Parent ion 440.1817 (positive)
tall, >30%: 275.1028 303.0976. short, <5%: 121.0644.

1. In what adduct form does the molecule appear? [M+H]+
2. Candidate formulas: C23H25N3O6 (+0.2 ppm), C23H31ClFNO2S (-0.9 ppm), C16H22FN9O5 (+3.7 ppm), C16H30FN5O4S2 (+4.8 ppm); 84 CHNOPSFCl formulas within 5 ppm
3. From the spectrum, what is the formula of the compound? C23H25N3O6
4. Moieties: amide, methoxy, benzene ring
5. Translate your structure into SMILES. COc1cccc(CNC(=O)Cn2nc(-c3cc(OC)c(OC)c(OC)c3)ccc2=O)c1
6. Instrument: Orbitrap ID-X
7. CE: NCE 20
